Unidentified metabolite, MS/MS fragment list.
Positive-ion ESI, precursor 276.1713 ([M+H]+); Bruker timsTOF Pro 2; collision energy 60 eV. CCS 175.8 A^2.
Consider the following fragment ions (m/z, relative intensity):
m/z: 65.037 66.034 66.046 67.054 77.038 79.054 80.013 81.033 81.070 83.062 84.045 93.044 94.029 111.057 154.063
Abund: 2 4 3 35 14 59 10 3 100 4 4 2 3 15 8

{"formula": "C15H21N3O2", "smiles": "C1C2CCC1C(C(C)NC(=O)c1ccc(=O)n(C)n1)C2"}
